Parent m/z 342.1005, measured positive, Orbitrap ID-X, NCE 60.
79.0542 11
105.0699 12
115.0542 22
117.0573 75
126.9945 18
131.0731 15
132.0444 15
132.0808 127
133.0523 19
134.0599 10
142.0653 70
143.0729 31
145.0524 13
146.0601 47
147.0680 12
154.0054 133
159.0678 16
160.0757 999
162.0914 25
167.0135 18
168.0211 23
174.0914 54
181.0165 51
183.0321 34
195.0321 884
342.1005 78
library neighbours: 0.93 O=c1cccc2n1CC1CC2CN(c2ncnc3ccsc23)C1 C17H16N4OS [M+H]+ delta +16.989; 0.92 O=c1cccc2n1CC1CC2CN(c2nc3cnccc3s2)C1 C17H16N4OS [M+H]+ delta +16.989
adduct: [M+H]+
neutral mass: 341.0931
candidate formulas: C18H16ClN3O2 (+0.3 ppm), C13H17Cl2N7 (+2.9 ppm), C14H14F3N5S (+3.0 ppm); 37 CHNOPSFCl formulas within 5 ppm
formula: C18H16ClN3O2
smiles: O=c1cccc2n1CC1CC2CN(c2nc3ccc(Cl)cc3o2)C1
